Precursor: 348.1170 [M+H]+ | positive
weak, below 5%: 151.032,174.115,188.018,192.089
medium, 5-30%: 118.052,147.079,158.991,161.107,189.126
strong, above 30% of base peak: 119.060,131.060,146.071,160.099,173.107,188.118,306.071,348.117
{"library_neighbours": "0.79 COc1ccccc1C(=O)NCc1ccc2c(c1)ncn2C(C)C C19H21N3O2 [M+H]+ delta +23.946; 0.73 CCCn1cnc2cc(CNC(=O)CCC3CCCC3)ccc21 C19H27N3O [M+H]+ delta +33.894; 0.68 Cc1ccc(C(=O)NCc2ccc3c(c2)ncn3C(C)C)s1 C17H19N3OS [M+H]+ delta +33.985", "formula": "C17H18FN3O2S", "neutral_losses": "C3H6 (propene) to 306.071", "smiles": "CCCn1cnc2cc(CNS(=O)(=O)c3ccc(F)cc3)ccc21", "name": "4-FLUORO-N-[(1-PROPYL-1H-1,3-BENZODIAZOL-5-YL)METHYL]BENZENE-1-SULFONAMIDE", "instrument": "Orbitrap ID-X", "collision_energy": "NCE 45"}
